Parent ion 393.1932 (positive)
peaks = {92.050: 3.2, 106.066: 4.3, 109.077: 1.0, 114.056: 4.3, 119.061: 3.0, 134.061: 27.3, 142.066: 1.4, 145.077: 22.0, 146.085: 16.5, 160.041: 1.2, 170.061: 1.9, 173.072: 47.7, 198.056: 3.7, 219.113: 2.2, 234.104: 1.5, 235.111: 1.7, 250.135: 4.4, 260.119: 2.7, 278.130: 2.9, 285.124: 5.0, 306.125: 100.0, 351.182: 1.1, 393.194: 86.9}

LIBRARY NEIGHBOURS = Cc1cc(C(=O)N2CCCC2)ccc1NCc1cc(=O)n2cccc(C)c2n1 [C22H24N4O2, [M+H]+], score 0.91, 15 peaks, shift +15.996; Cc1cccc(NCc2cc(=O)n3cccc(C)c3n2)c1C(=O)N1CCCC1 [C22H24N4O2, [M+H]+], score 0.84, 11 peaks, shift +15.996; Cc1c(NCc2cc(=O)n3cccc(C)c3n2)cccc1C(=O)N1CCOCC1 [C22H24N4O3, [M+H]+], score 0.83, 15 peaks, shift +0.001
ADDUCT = [M+H]+
CANDIDATE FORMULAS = C12H31ClFN6O3P (-2.2 ppm), C22H24N4O3 (+2.8 ppm), C17H32F4OS2 (+7.3 ppm); 87 CHNOPSFCl formulas within 10 ppm
FORMULA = C22H24N4O3
SMILES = c1(C)cc(C(=O)N2CCOCC2)ccc1NCc1cc(=O)n2cccc(C)c2n1
INSTRUMENT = Bruker timsTOF Pro 2
COLLISION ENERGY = 20/40/60 eV combined
CCS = 198.5
